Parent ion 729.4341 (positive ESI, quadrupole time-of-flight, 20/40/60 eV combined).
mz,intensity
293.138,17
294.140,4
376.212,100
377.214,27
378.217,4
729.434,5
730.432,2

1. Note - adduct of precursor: [2M+Na]+
2. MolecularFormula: C20H27N5O
3. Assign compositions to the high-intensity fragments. 376.212 C20H27N5NaO+; 293.138 C15H18N4NaO+
4. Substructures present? amide; secondary amine; benzene ring; piperidine
5. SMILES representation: CC(C)(C)C1CN(C(=O)c2cn(C3CCCNC3)nn2)c2ccccc21
